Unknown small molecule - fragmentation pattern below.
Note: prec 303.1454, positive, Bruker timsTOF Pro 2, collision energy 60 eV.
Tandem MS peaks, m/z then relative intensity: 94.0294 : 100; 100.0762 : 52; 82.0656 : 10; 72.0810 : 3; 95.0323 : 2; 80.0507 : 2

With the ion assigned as [M+H]+, the free molecule has mass 303.1454 - 1.0073 = 302.1381.
34 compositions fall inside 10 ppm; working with C15H18N4O3 (+0.8 ppm; RDBE 9).
Explaining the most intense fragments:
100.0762 C5H10NO+, loss of C10H9N3O2; methylene-morpholinium
94.0294 C5H4NO+, loss of C10H15N3O2
82.0656 C5H8N+, loss of C10H11N3O3
72.0810 C4H10N+, loss of C11H9N3O3
Cleavage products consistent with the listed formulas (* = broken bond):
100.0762 *C1C(C)OCCN1*
94.0294 *C(=O)c1ccc[nH]1
So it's o1nc(C2CC2)nc1C1C(C)OCCN1C(=O)c1ccc[nH]1, which fits C15H18N4O3.
